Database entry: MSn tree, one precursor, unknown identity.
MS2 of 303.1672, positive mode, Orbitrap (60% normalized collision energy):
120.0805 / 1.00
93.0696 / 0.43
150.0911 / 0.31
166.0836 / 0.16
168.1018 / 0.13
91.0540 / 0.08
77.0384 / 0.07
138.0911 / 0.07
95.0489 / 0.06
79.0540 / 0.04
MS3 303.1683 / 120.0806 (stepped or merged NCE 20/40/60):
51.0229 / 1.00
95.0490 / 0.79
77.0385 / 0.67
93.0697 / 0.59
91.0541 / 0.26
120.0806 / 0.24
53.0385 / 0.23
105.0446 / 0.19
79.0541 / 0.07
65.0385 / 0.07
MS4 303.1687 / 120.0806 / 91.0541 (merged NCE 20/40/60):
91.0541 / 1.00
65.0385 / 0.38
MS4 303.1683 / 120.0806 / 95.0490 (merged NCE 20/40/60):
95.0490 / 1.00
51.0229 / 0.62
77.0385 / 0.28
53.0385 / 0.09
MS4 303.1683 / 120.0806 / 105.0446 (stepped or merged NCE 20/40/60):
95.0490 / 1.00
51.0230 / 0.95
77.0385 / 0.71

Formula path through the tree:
C15H22F3N2O+, minus C7H12F3NO gives C8H10N+, minus CH3N gives C7H7+
adduct: [M+H]+
formula: C15H21F3N2O
smiles: COc1c(C)cnc(CN2CCC(C(F)(F)F)CC2)c1C
